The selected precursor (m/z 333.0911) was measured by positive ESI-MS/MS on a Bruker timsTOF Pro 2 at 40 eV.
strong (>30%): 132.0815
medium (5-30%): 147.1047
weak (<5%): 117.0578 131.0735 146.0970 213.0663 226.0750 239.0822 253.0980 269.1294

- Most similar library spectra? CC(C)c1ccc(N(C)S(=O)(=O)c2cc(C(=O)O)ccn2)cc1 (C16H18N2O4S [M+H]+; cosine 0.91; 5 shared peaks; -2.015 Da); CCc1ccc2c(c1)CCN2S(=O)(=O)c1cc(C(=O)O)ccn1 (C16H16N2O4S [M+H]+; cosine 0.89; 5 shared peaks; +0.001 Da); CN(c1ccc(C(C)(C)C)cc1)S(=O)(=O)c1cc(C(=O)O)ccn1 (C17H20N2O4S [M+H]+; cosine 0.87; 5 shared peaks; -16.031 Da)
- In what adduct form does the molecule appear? [M+H]+
- What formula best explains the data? C16H16N2O4S
- Annotate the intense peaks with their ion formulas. 147.1047 C10H13N+; 132.0815 C9H10N+
- Identify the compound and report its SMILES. CC1(C)CN(S(=O)(=O)c2cc(C(=O)O)ccn2)c2ccccc21
